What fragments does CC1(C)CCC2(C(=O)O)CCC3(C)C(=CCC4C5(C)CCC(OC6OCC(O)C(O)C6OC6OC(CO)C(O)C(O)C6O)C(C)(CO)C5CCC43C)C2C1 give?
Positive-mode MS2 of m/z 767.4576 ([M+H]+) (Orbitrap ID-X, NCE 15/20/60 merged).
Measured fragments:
pk 85.028 25 = C4H5O2+ / pk 95.085 25 = C7H11+ / pk 97.028 18 = C5H5O2+ / pk 105.070 18 = C8H9+ / pk 107.085 21 = C8H11+ / pk 119.085 27 = C9H11+ /
pk 133.049 19 = C5H9O4+ / pk 133.101 20 = C10H13+ / pk 189.164 22 = C14H21+ / pk 409.347 30 = C29H45O+ / pk 437.342 95 = C30H45O2+ / pk 455.353 100 = C30H47O3+
